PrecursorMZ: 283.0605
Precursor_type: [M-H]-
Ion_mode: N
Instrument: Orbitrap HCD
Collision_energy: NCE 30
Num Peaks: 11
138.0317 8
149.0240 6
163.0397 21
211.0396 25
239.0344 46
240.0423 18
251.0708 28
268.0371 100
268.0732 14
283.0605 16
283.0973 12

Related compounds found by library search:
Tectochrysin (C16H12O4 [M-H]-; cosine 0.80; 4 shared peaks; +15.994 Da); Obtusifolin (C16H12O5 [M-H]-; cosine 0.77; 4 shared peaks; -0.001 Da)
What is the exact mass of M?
284.0685
Formulas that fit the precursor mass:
C10H13N4O4P (+1.2 ppm), C9H15ClF2N4S (+1.3 ppm), C8H13F5O5 (-1.9 ppm), C16H12O5 (-2.5 ppm), C7H14FN4O5P (-2.8 ppm); 22 CHNOPSFCl formulas within 5 ppm
Formula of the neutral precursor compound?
C16H12O5
Exercise: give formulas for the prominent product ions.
268.0371 C15H8O5-, 251.0708 C16H11O3-, 239.0344 C14H7O4-
What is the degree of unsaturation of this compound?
11
